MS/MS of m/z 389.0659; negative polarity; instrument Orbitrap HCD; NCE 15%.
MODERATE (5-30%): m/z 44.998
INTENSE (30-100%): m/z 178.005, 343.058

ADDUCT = [M+HCOO]-
NEUTRAL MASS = 344.0676
FORMULA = C16H13ClN4O3
RDBE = 12
SMILES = Cn1nc(C(=O)NCc2cc(-c3ccc(Cl)cc3)on2)ccc1=O
